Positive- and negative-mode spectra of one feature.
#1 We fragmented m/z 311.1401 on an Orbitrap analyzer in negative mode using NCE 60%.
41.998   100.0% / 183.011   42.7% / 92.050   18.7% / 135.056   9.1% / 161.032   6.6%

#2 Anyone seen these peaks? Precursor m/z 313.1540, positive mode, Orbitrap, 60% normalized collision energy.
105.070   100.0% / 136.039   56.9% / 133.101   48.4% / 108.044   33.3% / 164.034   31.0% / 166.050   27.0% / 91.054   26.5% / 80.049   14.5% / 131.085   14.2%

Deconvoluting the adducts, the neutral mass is 312.1474 from 311.1401 as [M-H]-, 312.1467 from 313.1540 as [M+H]+.
FORMULA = C18H20N2O3
FRAGMENTS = from the [M-H]- precursor, 135.056 C7H7N2O-, 92.050 C6H6N-, 41.998 CNO-
SMILES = Cc1ncc(C(=O)O)cc1C(=O)NCc1ccc(C(C)C)cc1
